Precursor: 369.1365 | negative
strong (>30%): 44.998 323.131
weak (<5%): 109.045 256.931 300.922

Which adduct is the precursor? [M+HCOO]-. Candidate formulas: C8H15F3N10O (+0.2 ppm), C10H21FN6O3S (+1.0 ppm), C18H17FN4O (-1.1 ppm), C12H25ClN4O2S (-1.2 ppm), C17H21FO5 (+3.1 ppm); 22 CHNOPSFCl formulas within 5 ppm. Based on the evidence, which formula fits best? C18H17FN4O. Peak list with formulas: 323.131 C18H16FN4O-, 109.045 C7H6F-. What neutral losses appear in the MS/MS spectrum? CH2O2 (formic acid from the adduct) to 323.131. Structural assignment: Cn1nc(-c2ccccn2)cc1CNC(=O)Cc1ccc(F)cc1. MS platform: Orbitrap ID-X. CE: NCE 20%.
